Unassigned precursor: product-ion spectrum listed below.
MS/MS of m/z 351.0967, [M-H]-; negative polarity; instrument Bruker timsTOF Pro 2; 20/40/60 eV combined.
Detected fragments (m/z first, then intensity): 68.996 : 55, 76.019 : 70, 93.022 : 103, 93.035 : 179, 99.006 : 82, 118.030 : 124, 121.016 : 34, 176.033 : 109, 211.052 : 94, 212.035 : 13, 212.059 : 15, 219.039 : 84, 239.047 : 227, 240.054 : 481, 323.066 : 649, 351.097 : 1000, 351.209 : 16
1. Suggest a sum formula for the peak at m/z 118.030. C7H4NO-
2. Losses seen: C2H4 (ethylene) to 323.066
3. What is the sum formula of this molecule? C17H15F3N2O3
4. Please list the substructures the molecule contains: amide; benzene ring; pyridine; trifluoromethyl
5. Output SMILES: c1cc(OCC(F)(F)F)ncc1C(=O)NC1CCOc2ccccc21
